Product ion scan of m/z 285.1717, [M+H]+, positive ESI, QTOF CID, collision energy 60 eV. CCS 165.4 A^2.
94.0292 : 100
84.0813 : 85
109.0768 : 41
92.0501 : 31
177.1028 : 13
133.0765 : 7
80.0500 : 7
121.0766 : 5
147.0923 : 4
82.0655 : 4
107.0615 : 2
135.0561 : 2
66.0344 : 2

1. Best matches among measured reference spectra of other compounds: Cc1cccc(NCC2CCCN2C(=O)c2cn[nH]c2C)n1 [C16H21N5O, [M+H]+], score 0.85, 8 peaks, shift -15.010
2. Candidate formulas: C16H20N4O (+2.5 ppm), C16H28S2 (+4.2 ppm), C10H22F2N4O3 (-5.5 ppm); 16 CHNOPSFCl formulas within 10 ppm
3. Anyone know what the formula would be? C16H20N4O
4. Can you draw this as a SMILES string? c1ccc(C)nc1NCC1CCCN1C(=O)c1ccc[nH]1
